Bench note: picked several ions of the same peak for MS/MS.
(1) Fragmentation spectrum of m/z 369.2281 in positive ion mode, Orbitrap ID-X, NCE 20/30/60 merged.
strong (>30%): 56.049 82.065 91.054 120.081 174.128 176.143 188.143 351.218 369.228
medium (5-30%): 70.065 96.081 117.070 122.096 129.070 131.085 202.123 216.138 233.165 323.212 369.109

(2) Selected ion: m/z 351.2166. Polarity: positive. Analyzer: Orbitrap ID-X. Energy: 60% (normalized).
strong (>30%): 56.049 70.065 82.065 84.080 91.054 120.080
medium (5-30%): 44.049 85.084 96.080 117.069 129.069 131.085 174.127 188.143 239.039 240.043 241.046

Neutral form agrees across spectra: 368.2208 from 369.2281 as [M+H]+; 368.2199 from 351.2166 as [M+H-H2O]+.
- Assigned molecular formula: C21H28N4O2
- Main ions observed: from the [M+H-H2O]+ precursor, 91.054 C7H7+; 84.080 C5H10N+; 82.065 C5H8N+; 70.065 C4H8N+; 56.049 C3H6N+
- Candidate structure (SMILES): c1c(CC2(O)CCC2)nnn1CC(=O)N1CCC(Cc2ccccc2)CC1
